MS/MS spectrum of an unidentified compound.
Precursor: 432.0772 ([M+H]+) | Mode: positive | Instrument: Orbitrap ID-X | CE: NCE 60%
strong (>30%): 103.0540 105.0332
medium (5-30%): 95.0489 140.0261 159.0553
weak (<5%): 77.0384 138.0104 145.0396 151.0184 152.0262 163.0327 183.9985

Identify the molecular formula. C20H18ClN3O4S
Putative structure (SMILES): CCOC(=O)CN(C(=O)CSc1nnc(-c2ccccc2)o1)c1ccc(Cl)cc1
